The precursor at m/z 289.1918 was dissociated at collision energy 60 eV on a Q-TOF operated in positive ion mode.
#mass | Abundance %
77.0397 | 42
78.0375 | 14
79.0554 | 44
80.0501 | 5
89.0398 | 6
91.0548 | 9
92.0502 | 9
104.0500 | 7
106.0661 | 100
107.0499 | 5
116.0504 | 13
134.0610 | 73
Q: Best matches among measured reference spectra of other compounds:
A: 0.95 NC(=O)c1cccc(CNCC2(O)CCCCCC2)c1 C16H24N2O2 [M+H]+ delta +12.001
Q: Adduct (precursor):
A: [M+H]+
Q: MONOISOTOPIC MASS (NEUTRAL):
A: 288.1838
Q: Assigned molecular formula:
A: C17H24N2O2
Q: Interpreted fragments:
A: 134.0610 C8H8NO+, 116.0504 C8H6N+, 106.0661 C7H8N+, 79.0554 C6H7+, 77.0397 C6H5+
Q: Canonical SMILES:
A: N1(Cc2cccc(C(N)=O)c2)CCOCC(C2CCC2)C1
Q: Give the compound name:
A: 3-[(6-cyclobutyl-1,4-oxazepan-4-yl)methyl]benzamide
